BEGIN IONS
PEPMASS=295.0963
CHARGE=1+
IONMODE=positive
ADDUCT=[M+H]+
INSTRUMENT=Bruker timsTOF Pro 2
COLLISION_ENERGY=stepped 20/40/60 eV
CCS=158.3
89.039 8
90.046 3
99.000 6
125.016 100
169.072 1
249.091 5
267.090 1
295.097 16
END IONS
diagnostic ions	125.016 = chlorobenzyl
formula	C13H15ClN4O2
rdbe	8
groups	carboxylic acid, tertiary amine, benzene ring, aryl chloride
smiles	Cn1cc(CN(CC(=O)O)Cc2ccc(Cl)cc2)nn1
